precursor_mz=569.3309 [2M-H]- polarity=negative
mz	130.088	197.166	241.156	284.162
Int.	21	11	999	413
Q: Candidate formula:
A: C13H23N3O4
Q: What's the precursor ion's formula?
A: C26H45N6O8-
Q: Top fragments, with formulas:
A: 284.162 C13H22N3O4-, 241.156 C12H21N2O3-
Q: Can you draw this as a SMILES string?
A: CC(C)CC(NC(=O)C1CCCN(C(N)=O)C1)C(=O)O
Q: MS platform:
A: Bruker timsTOF Pro 2
Q: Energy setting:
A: 40 eV
Q: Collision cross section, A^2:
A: 236.4
